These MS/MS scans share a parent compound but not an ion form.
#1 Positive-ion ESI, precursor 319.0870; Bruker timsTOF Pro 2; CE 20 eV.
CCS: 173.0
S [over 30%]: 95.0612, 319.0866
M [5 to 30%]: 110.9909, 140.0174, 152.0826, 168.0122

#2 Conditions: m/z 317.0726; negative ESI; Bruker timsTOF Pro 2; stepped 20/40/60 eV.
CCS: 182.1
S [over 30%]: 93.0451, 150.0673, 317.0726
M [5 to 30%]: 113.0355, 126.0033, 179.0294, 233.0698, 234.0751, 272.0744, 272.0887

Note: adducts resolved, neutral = 318.0797 from 319.0870 as [M+H]+, 318.0799 from 317.0726 as [M-H]-.
Neutral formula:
C14H14N4O3S
Assign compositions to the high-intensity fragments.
from the [M+H]+ precursor, 168.0122 C7H6NO2S+, 152.0826 C7H10N3O+, 140.0174 C6H6NOS+, 110.9909 C5H3OS+, 95.0612 C5H7N2+
Candidate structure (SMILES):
O=C(CNC(=O)c1cccs1)NCC(=O)Nc1ccncc1
Name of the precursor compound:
N-{[(pyridin-4-yl)carbamoyl]methyl}-2-[(thiophen-2-yl)formamido]acetamide
